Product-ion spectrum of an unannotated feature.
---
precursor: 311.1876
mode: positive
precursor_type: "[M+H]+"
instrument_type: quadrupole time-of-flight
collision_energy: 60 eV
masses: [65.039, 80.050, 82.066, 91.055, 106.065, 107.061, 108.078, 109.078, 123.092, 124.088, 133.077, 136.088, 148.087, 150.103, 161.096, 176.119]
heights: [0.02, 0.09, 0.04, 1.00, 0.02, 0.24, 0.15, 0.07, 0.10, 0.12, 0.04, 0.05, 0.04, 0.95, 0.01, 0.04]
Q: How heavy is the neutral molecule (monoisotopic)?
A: 310.1794
Q: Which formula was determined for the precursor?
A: C18H23N4O+
Q: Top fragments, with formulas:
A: 150.103 C8H12N3+, 136.088 C7H10N3+, 124.088 C6H10N3+, 123.092 C7H11N2+, 109.078 C6H9N2+, 107.061 C6H7N2+, 91.055 C7H7+, 80.050 C5H6N+
Q: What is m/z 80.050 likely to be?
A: C5H6N+
Q: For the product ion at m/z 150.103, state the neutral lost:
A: C10H11NO
Q: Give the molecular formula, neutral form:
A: C18H22N4O
Q: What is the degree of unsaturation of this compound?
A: 10
Q: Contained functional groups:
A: amide; pyridine; alkyne
Q: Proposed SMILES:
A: C#CCCC1(CCC(=O)NC(c2ccccn2)C2CCC2)N=N1
